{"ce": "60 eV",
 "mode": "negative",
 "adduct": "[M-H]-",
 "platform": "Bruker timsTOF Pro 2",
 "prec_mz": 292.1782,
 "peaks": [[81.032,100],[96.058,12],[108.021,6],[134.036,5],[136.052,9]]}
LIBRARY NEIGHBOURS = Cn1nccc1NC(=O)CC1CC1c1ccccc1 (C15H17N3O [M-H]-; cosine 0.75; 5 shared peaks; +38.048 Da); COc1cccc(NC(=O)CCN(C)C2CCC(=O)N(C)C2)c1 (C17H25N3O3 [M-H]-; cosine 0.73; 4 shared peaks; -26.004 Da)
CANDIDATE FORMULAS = C14H23N5O2 (+1.0 ppm), C14H31NOS2 (+2.6 ppm), C13H27NO6 (+5.6 ppm); 8 CHNOPSFCl formulas within 10 ppm
FORMULA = C14H23N5O2
PRECURSOR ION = C14H22N5O2-
FRAGMENTS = 136.052 C6H6N3O-, 134.036 C6H4N3O-, 108.021 C4H2N3O-, 96.058 C4H6N3-
SMILES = Cn1ccc(NC(=O)CCNC(=O)NC2CCCCC2)n1
NAME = 3-[(cyclohexylcarbamoyl)amino]-N-(1-methyl-1H-pyrazol-3-yl)propanamide
